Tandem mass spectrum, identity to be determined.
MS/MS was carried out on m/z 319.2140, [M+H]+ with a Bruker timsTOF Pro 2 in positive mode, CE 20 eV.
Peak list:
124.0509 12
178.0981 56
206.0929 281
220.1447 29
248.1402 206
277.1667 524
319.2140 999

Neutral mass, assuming [M+H]+: 319.2140 - 1.0073 = 318.2067 Da.
Mass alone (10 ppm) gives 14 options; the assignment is C17H26N4O2, error +3.6 ppm, RDBE 7.
Identify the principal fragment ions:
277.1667 C14H21N4O2+, loss of propene (C3H6)
248.1402 C13H18N3O2+, loss of pyrrolidine (C4H9N)
206.0929 C10H12N3O2+, loss of C7H15N
178.0981 C9H12N3O+, loss of C8H15NO
Everything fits c1cnc(OC(C)C)c(N2CCC(C(=O)N3CCCC3)CC2)n1, a C17H26N4O2 molecule.
